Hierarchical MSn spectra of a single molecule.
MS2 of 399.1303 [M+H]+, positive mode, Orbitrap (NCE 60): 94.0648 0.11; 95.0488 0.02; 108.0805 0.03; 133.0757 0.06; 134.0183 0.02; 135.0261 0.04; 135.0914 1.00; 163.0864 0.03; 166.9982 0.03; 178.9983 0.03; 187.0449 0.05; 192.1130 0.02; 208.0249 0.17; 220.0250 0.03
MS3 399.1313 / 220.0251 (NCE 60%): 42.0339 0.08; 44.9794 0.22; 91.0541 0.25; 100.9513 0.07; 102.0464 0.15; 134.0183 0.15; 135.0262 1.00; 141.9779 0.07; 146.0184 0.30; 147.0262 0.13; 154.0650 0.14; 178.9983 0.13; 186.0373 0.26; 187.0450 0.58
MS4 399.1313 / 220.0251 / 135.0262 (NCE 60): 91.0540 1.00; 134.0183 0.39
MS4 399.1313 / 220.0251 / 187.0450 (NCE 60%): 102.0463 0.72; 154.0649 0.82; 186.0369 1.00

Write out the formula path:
C20H23N4OS2+, minus C9H13N3O gives C11H10NS2+, minus HS gives C11H9NS+
What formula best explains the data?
C20H22N4OS2
Write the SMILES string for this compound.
Cc1nc(-c2cc3c(s2)CCN(C(=O)C2CCc4cnn(C)c4C2)C3)cs1
